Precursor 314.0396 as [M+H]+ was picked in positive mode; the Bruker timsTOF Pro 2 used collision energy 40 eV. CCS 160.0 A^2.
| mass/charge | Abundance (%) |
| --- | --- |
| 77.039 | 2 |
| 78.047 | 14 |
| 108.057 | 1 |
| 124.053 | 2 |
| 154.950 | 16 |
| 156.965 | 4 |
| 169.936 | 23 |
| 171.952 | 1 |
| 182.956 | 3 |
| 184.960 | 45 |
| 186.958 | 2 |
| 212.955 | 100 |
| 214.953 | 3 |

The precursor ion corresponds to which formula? C13H17BrNO3+. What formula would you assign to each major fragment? 212.955 C8H6BrO2+; 184.960 C7H6BrO+; 169.936 C6H3BrO+. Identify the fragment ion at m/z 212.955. C8H6BrO2+. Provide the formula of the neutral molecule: C13H16BrNO3. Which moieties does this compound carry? amide; methoxy; benzene ring; aryl bromide. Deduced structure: COc1ccc(Br)c(C(=O)NCC2CCCO2)c1.
